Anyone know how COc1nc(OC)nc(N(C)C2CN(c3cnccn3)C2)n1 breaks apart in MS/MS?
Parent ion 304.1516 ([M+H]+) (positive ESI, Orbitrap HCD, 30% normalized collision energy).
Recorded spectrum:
above 30% of base peak: m/z 134.0712 / 171.0877 / 304.1515
5-30%: m/z 107.0604 / 148.0869 / 195.0878 / 197.1034 / 209.1035
